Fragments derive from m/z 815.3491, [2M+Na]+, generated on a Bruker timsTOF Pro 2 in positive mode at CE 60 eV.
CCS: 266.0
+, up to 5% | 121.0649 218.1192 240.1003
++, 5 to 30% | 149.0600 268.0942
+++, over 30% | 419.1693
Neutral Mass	396.1798
Formula	C21H24N4O4
Fragments	419.1693 C21H24N4NaO4+, 240.1003 C13H15NNaO2+, 149.0600 C9H9O2+
Smiles	CCCc1nc(-c2noc(C3CCCN3C(=O)c3ccccc3OCC)n2)co1
